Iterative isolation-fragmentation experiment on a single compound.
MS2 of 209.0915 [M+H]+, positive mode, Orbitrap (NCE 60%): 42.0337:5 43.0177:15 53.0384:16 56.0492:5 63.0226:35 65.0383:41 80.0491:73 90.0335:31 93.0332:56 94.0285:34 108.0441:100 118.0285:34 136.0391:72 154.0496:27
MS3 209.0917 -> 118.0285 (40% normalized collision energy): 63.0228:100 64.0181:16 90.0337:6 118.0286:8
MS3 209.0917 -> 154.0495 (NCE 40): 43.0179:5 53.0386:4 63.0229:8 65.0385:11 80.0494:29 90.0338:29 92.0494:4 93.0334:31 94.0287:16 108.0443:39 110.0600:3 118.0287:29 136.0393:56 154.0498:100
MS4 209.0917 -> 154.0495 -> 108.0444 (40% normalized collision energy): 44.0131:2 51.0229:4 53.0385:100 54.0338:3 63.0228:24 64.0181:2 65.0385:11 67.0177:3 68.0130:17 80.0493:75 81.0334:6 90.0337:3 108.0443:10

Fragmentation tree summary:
C10H13N2O3+ -(C3H9NO2)-> C7H4NO+
C10H13N2O3+ -(C3H5N)-> C7H8NO3+ -(CH2O2)-> C6H6NO+
What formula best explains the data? C10H12N2O3. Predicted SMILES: Cc1nc(C(=O)N(C)C)ccc1C(=O)O.
